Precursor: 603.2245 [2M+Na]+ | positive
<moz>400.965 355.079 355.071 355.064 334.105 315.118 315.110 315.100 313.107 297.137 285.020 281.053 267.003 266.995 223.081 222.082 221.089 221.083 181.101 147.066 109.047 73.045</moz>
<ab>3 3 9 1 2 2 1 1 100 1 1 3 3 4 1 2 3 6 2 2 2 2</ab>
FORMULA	C14H15FN4O2
SMILES	c1(C(=O)N2CC(F)CC2CO)ncn(-c2ccccc2)n1
INSTRUMENT	Bruker timsTOF Pro 2
COLLISION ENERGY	40 eV
CCS	238.0
